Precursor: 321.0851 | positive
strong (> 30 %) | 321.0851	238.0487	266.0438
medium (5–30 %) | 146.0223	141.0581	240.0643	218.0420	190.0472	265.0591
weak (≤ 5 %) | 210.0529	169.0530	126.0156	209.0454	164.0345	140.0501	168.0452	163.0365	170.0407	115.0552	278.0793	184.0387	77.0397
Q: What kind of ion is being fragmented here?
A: [M+H]+
Q: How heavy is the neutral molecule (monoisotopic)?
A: 320.0773
Q: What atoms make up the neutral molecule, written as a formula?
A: C16H11F3N2O2
Q: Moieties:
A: amide; benzene ring; pyridine; trifluoromethyl; alkyne
Q: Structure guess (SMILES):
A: C#CCNC(=O)c1ccc(Oc2ccc(C(F)(F)F)cn2)cc1
Q: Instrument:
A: Bruker timsTOF Pro 2
Q: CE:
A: 20/40/60 eV combined
Q: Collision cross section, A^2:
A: 177.7
